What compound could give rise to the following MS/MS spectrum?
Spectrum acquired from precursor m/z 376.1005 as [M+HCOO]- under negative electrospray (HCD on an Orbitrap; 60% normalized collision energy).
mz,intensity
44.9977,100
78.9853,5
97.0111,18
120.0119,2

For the [M+HCOO]- case the neutral comes to 376.1005 - 44.9982 = 331.1023 Da.
Considering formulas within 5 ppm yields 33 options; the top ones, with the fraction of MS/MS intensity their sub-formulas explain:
C13H21N3O3S2 -0.4 ppm, 100%
C16H17F4NS +1.6 ppm, 100%
C14H14FN7S +2.3 ppm, 100%
The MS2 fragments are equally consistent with C13H21N3O3S2 and with C16H17F4NS; C13H21N3O3S2 is the formula (-0.4 ppm, RDBE 5).
Fragment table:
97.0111 C5H5S-, loss of C9H17N3O5S
78.9853 CH3O2S-, loss of C13H19N3O3S
Structural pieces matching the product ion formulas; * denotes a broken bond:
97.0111 *c1cc(C)cs1
78.9853 *S(C)(=O)=O
The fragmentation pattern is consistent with C(=O)(NCCN1CCN(S(C)(=O)=O)CC1)c1cc(C)cs1, formula C13H21N3O3S2.
